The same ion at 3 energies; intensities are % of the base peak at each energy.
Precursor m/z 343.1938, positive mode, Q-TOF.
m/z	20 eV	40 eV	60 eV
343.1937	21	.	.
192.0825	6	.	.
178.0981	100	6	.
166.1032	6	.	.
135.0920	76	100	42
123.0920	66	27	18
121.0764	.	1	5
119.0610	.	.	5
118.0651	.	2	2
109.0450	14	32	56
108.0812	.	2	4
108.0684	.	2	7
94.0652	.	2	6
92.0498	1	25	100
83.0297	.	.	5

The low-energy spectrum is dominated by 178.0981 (C9H12N3O+), the high-energy spectrum by 92.0498 (C6H6N+).
State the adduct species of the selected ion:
[M+H]+
Key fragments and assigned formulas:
178.0981 C9H12N3O+, 135.0920 C8H11N2+, 123.0920 C7H11N2+, 109.0450 C7H6F+, 92.0498 C6H6N+
Which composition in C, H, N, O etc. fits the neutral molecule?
C19H23FN4O
Structure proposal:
CN(C)c1ncccc1CNC(=O)N(Cc1ccccc1F)C1CC1
Identify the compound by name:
1-cyclopropyl-3-{[2-(dimethylamino)pyridin-3-yl]methyl}-1-[(2-fluorophenyl)methyl]urea
